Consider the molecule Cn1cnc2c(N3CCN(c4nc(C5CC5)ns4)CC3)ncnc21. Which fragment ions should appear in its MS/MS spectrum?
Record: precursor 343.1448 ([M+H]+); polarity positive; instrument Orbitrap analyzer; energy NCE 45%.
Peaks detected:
**Dominant** 176.093
**Intermediate** 202.109	168.059	127.032
**Minor** 259.076	343.144	217.120	101.017	150.077
